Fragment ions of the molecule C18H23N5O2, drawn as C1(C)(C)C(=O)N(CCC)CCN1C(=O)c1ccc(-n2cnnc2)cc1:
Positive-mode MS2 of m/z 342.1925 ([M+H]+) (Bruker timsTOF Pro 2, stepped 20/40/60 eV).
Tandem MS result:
342.193 100 C18H24N5O2+
215.093 3 C11H11N4O+
190.062 4
189.077 7 C9H9N4O+
188.082 2
172.051 3 C9H6N3O+
155.119 2 C8H15N2O+
154.123 3 C9H16NO+
145.060 54
112.076 2 C6H10NO+
Collision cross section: 199.5
